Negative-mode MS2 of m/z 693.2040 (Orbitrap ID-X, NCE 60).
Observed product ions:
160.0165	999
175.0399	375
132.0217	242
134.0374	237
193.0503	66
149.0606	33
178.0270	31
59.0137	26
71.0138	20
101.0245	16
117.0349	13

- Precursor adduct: [M-H]-
- Empirical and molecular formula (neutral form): C32H38O17
- 2D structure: COc1cc(C=CC(=O)OCC2OC(CO)(OC3OC(CO)C(O)C(O)C3O)C(OC(=O)C=Cc3ccc(O)c(OC)c3)C2O)ccc1O
- Identified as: helonioside A
- Genus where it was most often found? Smilax
